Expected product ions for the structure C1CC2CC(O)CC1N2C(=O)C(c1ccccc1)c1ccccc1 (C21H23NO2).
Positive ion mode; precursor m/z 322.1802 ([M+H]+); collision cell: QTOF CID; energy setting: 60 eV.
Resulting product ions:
- abundant (> 30 %): 167.0861 [C13H11+], 165.0705 [C13H9+], 152.0629, 91.0548 [C7H7+]
- less abundant (5–30 %): 151.0546, 106.0658 [C7H8N+], 93.0703 [C7H9+], 79.0545 [C6H7+], 77.0388 [C6H5+], 68.0499 [C4H6N+]
- low abundance (≤ 5 %): 216.1392 [C14H18NO+], 141.0713, 128.0631, 105.0706, 105.0338 [C7H5O+], 84.0811 [C5H10N+], 67.0540 [C5H7+]
